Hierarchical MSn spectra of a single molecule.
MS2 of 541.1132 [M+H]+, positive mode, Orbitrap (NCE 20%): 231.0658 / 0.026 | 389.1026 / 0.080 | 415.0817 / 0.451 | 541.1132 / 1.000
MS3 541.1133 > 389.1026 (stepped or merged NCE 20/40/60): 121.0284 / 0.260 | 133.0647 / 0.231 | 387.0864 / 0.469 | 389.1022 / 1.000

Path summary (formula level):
C30H21O10+ -(C7H4O4)-> C23H17O6+
FORMULA	C30H20O10
SMILES	O=C1c2c(O)cc(O)cc2OC(c2ccc(O)cc2)C1c1c(O)cc(O)c2c(=O)cc(-c3ccc(O)cc3)oc12
NAME	Volkensiflavone
REPORTED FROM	Garcinia multiflora, Garcinia macrophylla and 22 more
